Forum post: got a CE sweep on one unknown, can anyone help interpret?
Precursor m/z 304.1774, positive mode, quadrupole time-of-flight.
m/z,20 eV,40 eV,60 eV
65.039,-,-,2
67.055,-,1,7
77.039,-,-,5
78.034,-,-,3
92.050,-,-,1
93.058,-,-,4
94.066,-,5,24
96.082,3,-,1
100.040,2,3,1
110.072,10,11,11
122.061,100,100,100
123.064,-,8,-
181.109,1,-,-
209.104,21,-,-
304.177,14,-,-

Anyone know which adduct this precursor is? [M+H]+. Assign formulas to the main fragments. 209.104 C9H13N4O2+; 122.061 C7H8NO+; 110.072 C5H8N3+; 94.066 C6H8N+. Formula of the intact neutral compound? C15H21N5O2. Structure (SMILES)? COC1CC(c2nc(C)n[nH]2)N(C(=O)c2ccc(C)n2C)C1.
